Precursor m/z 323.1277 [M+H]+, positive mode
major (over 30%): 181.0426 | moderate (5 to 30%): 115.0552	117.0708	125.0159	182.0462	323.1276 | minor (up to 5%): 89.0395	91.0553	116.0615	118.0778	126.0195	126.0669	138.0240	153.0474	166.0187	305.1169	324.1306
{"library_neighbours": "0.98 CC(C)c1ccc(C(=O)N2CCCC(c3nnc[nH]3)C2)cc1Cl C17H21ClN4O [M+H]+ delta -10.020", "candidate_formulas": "C10H16F2N6O4 (+1.0 ppm), C15H19ClN4O2 (+2.4 ppm), C18H23FS2 (-6.5 ppm); 58 CHNOPSFCl formulas within 10 ppm", "formula": "C15H19ClN4O2", "fragments": "181.0426 C10H10ClO+, 126.0669 C5H8N3O+, 125.0159 C7H6Cl+, 117.0708 C9H9+, 115.0552 C9H7+", "rdbe": "8", "smiles": "CC(C)c1ccc(C(=O)NCCCc2nc(=O)[nH][nH]2)cc1Cl", "instrument": "Bruker timsTOF Pro 2", "collision_energy": "20/40/60 eV combined", "ccs": "185.9"}
